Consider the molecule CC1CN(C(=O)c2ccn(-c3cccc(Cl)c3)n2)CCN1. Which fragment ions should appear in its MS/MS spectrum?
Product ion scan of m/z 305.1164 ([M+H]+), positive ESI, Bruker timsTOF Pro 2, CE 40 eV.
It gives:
142.053:12 204.033:18 205.017:100 248.059:5
